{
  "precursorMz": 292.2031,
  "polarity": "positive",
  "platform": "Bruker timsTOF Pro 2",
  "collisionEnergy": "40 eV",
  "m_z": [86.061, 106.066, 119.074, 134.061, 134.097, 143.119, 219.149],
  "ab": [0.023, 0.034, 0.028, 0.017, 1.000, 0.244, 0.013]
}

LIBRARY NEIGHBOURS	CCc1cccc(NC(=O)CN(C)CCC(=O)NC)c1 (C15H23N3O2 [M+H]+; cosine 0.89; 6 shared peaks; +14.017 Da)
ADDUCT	[M+H]+
FORMULA	C16H25N3O2
SMILES	CCNC(=O)CN(CC)CC(=O)Nc1cccc(CC)c1
